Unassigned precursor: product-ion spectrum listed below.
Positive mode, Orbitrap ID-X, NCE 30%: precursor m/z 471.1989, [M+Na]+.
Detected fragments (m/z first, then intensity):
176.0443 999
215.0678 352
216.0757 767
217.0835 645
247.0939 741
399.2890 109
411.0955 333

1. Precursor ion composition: C24H32NaO8+
2. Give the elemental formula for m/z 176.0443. C8H9NaO3+
3. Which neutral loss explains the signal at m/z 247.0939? C12H16O4
4. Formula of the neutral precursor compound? C24H32O8
5. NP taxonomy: Shikimates and Phenylpropanoids; Lignans; Neolignans
6. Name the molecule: Asatone
7. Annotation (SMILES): C=CCC1=CC2(OC)C(=O)C(OC)(OC)C1C1C(OC)(OC)C(=O)C(OC)=CC12CC=C
